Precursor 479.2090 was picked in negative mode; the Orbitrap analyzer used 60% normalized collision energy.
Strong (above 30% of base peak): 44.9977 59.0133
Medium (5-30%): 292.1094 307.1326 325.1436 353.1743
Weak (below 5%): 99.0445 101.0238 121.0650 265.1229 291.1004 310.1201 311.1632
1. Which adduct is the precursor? [M+HCOO]-
2. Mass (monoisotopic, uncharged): 434.2105
3. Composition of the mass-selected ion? C25H32FO8-
4. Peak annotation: 353.1743 C22H25O4-; 325.1436 C20H21O4-; 310.1201 C19H18O4-; 59.0133 C2H3O2-; 44.9977 CHO2-
5. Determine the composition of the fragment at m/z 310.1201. C19H18O4-
6. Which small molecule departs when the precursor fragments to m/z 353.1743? C3H7FO4
7. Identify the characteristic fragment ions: 59.0133 = acetate or sugar cross-ring ion
8. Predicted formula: C24H31FO6
9. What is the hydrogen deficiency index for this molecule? 9
10. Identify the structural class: Pregnane steroids
11. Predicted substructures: ester, ketone, alcohol, steroid-type tetracycle
12. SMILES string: CC(=O)OCC(=O)C1(O)C(C)CC2C3CCC4=CC(=O)C=CC4(C)C3(F)C(O)CC21C
13. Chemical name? Dexamethasone acetate
